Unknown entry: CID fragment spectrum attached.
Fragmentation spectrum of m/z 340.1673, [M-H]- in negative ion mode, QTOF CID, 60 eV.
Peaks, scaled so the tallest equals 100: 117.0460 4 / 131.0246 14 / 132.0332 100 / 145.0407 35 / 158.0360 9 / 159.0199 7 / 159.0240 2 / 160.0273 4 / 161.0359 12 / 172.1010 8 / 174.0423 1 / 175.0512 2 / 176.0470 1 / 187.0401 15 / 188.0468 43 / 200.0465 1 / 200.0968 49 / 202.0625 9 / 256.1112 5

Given [M-H]-, one obtains M = 340.1673 + 1.0073 = 341.1746 Da.
Of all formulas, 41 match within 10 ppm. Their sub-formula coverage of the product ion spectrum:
C12H23N9OS -0.1 ppm, 99%
C19H23N3O3 +1.9 ppm, 98%
C14H24ClN7O +4.4 ppm, 95%
C13H24N7O2P +4.9 ppm, 99%
C12H20FN9O2 +6.4 ppm, 100%
Equal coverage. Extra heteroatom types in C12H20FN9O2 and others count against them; C19H23N3O3 stands (+1.9 ppm, RDBE 10).
Annotated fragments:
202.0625 C10H8N3O2-, loss of C9H14O
200.0968 C12H12N2O-, loss of C7H10NO2
188.0468 C9H6N3O2-, loss of C10H16O
172.1010 C11H12N2-, loss of C8H10NO3
161.0359 C8H5N2O2-, loss of C11H17NO
158.0360 C8H4N3O-, loss of C11H18O2
145.0407 C8H5N2O-, loss of C11H17NO2
132.0332 C7H4N2O-, loss of C12H18NO2
131.0246 C7H3N2O-, loss of C12H19NO2
Which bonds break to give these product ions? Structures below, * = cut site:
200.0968 *c1ccc2c(c1)[nH]c(=O)n2C1CCCC1
161.0359 *C(=O)c1ccc2c(c1)[nH]c(=O)n2*
132.0332 *c1ccc2c(c1)[nH]c(=O)n2*
131.0246 *c1ccc2c(c1)[nH]c(=O)n2*
Answer: C19H23N3O3, O=C(c1ccc2c(c1)[nH]c(=O)n2C1CCCC1)N1CC(O)(C2CC2)C1
